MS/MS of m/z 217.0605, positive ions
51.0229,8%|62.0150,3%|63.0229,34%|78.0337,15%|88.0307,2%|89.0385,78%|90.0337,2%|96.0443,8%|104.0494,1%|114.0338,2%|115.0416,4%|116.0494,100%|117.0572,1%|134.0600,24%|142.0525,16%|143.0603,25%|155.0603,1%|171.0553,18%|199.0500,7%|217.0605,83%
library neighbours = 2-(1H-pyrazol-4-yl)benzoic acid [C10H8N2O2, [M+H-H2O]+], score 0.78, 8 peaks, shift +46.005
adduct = [M+H]+
formula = C11H8N2O3
smiles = O=C(O)c1ccc(-c2ccccn2)[nH]c1=O
instrument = Orbitrap ID-X, MSn scans merged into one pseudo-MS2
collision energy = stepped or merged NCE 20/40/60
